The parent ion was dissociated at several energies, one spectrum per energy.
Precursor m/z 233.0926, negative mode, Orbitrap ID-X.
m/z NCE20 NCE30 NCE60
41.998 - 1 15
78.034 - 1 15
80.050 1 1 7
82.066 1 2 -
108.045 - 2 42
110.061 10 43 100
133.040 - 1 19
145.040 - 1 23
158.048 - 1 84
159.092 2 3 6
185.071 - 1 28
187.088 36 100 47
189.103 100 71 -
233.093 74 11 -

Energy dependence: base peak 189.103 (C11H13N2O-) at low CE -> 110.061 (C6H8NO-) at high CE.
adduct: [M-H]-
fragments: 189.103 C11H13N2O-, 187.088 C11H11N2O-, 185.071 C11H9N2O-, 158.048 C9H6N2O-, 145.040 C8H5N2O-, 133.040 C7H5N2O-, 110.061 C6H8NO-, 108.045 C6H6NO-
formula: C12H14N2O3
smiles: O=C(O)C1CCCCN1C(=O)c1cccnc1
